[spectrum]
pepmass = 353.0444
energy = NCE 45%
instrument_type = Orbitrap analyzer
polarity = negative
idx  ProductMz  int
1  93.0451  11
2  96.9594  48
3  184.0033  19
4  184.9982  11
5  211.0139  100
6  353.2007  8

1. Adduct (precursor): [M+Cl]-
2. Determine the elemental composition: C15H12F2N4S
3. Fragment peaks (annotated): 184.0033 C8H4F2NS-
